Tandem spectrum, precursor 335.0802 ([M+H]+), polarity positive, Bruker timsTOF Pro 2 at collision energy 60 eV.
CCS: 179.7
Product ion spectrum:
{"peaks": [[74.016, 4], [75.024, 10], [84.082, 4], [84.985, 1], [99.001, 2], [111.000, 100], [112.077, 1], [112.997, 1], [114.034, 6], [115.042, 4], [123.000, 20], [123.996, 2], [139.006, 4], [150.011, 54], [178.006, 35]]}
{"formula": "C16H15ClN2O4", "smiles": "O=C(O)C1CCCN(C(=O)c2cc(-c3cccc(Cl)c3)no2)C1"}
